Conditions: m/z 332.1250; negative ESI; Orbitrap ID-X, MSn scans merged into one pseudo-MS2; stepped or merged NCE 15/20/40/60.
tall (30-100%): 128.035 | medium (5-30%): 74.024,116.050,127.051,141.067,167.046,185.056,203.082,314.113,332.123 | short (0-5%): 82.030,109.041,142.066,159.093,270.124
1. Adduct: [M-H]-
2. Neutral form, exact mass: 333.1325
3. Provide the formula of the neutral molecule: C16H19N3O5
4. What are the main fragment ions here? 314.113 C16H16N3O4-, 203.082 C11H11N2O2-, 167.046 C7H7N2O3-, 141.067 C6H9N2O2-, 128.035 C5H6NO3-, 127.051 C5H7N2O2-, 116.050 C8H6N-, 74.024 C2H4NO2-
5. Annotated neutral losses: H2O (water) to 314.113, C5H7NO3 (pyroglutamic acid) to 203.082
6. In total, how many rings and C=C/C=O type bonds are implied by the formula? 9
7. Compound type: Organic acids and derivatives > Carboxylic acids and derivatives > Amino acids, peptides, and analogues
8. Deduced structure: NC(CCC(=O)NC(Cc1c[nH]c2ccccc12)C(=O)O)C(=O)O
9. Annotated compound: Bestim
